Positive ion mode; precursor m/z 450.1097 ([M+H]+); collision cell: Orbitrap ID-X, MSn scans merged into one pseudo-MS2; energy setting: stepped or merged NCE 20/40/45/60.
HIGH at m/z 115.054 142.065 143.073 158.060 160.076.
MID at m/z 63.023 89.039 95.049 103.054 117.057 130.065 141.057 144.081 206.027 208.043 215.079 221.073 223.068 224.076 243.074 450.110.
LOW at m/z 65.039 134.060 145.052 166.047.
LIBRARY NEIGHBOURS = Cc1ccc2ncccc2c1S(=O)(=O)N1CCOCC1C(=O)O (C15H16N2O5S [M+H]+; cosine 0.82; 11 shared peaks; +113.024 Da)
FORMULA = C21H18F3N3O3S
FRAGMENTS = 158.060 C10H8NO+; 143.073 C10H9N+; 142.065 C10H8N+
SMILES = O=S(=O)(c1c(C)ccc2ncccc12)N1CCNC(=O)C1c1ccc(C(F)(F)F)cc1
